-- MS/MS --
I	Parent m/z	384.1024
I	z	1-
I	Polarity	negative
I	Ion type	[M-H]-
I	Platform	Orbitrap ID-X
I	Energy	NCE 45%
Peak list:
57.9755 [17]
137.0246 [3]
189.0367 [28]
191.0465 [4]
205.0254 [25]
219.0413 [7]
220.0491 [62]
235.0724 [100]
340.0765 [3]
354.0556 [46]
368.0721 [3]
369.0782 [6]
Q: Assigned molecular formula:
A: C19H19N3O4S
Q: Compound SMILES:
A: COc1cc(C(=O)Nc2nnc(Cc3ccccc3)s2)cc(OC)c1OC
